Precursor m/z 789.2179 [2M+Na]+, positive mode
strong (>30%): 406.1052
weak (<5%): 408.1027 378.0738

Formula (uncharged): C19H18ClN5O2
Instrument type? Bruker timsTOF Pro 2
Which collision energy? stepped 20/40/60 eV
CCS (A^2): 277.9
